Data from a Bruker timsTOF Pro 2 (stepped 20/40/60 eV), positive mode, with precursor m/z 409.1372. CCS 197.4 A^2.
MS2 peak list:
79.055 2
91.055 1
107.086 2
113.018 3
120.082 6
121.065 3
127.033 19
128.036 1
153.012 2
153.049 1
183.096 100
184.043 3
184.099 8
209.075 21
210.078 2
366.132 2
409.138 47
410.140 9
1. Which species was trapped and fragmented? [M+H]+
2. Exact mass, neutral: 408.1290
3. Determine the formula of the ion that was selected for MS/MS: C18H25N4O3S2+
4. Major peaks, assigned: 209.075 C10H13N2OS+, 183.096 C9H15N2S+, 127.033 C5H7N2S+, 120.082 C8H10N+, 113.018 C4H5N2S+
5. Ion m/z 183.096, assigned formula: C9H15N2S+
6. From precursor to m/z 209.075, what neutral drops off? C8H12N2O2S
7. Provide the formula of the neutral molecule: C18H24N4O3S2
8. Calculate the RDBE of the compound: 9
9. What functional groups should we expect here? sulfonamide, urea, benzene ring, thiazole
10. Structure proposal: CCC1CCc2nc(NC(=O)NCc3ccc(S(N)(=O)=O)cc3C)sc2C1
11. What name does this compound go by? 3-(6-ethyl-4,5,6,7-tetrahydro-1,3-benzothiazol-2-yl)-1-[(2-methyl-4-sulfamoylphenyl)methyl]urea
